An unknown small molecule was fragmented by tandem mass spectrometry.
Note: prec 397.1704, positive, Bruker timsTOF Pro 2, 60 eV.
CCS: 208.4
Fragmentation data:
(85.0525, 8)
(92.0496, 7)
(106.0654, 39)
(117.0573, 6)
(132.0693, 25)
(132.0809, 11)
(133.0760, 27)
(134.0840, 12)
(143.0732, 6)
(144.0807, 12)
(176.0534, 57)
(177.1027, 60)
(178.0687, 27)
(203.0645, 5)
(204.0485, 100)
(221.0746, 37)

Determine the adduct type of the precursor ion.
[M+H]+
Write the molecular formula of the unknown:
C21H24N4O2S
Structural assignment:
Cc1cc(C)c2c(C)c(C(=O)NCc3ccc(N4CCOCC4)nc3)sc2n1
Which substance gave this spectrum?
3,4,6-trimethyl-N-{[6-(morpholin-4-yl)pyridin-3-yl]methyl}thieno[2,3-b]pyridine-2-carboxamide
